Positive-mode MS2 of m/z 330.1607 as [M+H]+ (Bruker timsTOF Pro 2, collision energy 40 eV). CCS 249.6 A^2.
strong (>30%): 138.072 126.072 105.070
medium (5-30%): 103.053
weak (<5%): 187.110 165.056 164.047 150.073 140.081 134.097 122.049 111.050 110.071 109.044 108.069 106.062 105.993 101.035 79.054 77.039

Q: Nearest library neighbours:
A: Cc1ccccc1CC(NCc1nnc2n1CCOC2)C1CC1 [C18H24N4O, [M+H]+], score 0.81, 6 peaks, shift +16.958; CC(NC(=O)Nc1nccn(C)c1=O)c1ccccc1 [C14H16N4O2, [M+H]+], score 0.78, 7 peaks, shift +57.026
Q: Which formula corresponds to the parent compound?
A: C18H20FN3O2
Q: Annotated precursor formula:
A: C18H21FN3O2+
Q: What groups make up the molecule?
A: amide; urea; benzene ring; aryl fluoride
Q: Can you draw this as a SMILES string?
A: Cc1ccc(CNC(=O)NCC(=O)Nc2cc(F)ccc2C)cc1
